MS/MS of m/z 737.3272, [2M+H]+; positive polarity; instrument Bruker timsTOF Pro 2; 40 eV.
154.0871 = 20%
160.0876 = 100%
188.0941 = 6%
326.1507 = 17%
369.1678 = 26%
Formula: C18H20N6O3. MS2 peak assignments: 369.1678 C18H21N6O3+, 188.0941 C9H10N5+, 154.0871 C8H12NO2+. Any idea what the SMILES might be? COc1ccc(OC)c(NC(=O)CNc2cccc(-n3nnnc3C)c2)c1.
